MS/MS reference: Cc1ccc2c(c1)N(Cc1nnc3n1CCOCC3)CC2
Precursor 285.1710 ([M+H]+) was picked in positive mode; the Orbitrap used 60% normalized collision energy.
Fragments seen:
> 30 %: m/z 146.0960 [C10H12N+],131.0726 [C9H9N+]
5–30 %: m/z 130.0648 [C9H8N+]
≤ 5 %: m/z 119.0851 [C9H11+],129.0695 [C10H9+],144.0805 [C10H10N+]
